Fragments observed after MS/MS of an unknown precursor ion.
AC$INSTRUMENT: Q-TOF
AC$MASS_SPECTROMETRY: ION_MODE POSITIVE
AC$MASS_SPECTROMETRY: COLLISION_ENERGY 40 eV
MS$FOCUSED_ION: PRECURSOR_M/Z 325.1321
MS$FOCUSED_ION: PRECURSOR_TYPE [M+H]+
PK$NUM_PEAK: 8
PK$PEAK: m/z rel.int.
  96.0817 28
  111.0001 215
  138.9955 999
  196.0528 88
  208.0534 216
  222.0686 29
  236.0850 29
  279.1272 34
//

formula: C16H21ClN2O3
smiles: C(=O)(O)C(CC)N1CCCN(C(=O)c2cccc(Cl)c2)CC1
name: 2-[4-(3-chlorobenzoyl)-1,4-diazepan-1-yl]butanoic acid
